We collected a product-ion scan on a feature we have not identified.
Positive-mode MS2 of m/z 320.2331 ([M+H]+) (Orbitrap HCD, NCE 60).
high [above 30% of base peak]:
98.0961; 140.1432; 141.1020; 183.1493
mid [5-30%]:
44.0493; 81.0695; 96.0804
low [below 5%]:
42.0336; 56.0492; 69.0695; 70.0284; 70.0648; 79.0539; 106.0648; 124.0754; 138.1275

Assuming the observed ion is [M+H]+, M is 320.2331 - 1.0073 = 319.2258 Da.
5 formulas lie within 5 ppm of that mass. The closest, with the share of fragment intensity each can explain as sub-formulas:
C18H29N3O2 -0.5 ppm, 100%
C15H30FN3O3 -4.1 ppm, 97%
C11H26FN9O +4.4 ppm, 99%
Result: C18H29N3O2 (-0.5 ppm, RDBE 6). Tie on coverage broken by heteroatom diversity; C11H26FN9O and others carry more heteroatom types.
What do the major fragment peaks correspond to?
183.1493 C10H19N2O+, loss of C8H11NO
141.1020 C7H13N2O+, loss of C11H17NO
140.1432 C9H18N+, loss of C9H12N2O2
98.0961 C6H12N+, loss of C12H18N2O2
44.0493 C2H6N+, loss of C16H24N2O2
Assign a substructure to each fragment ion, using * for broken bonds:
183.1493 *C(=O)NCC1CCN(C(C)C)CC1
141.1020 *C(=O)NCC1CCN(*)CC1
140.1432 *CC1CCN(C(C)C)CC1
Result: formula C18H29N3O2, SMILES CC(C)N1CCC(CNC(=O)NCCOc2ccccc2)CC1
